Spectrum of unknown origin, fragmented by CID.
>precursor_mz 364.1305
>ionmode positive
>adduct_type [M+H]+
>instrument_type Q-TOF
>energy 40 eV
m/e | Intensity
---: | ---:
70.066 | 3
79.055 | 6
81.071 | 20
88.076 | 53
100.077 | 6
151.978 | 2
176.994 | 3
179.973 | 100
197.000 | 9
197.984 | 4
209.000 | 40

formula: C15H20F3N3O2S
name: 4-{4-methyl-1-[5-(trifluoromethyl)-1,3-thiazole-4-carbonyl]piperidin-4-yl}morpholine
smiles: FC(F)(F)c1scnc1C(=O)N1CCC(C)(N2CCOCC2)CC1
